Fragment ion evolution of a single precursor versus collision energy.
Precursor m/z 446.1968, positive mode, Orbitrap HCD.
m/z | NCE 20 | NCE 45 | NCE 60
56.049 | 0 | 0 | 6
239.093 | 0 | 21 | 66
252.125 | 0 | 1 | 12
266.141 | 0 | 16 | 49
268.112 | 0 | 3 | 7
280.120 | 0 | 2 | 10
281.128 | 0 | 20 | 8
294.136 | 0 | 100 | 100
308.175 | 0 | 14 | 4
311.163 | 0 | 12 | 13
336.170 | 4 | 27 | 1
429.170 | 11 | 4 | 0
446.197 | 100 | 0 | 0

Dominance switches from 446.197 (C20H28N7O3S+) to 294.136 (C16H16N5O+) across the collision energy range.
{"adduct": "[M+H]+", "formula": "C20H27N7O3S", "class": "Organoheterocyclic compounds > Diazinanes > Piperazines", "smiles": "CCS(=O)(=O)N1CCN(c2ccc(Nc3ncc(C(N)=O)c(NC4CC4)n3)cc2)CC1", "name": "Cerdulatinib"}
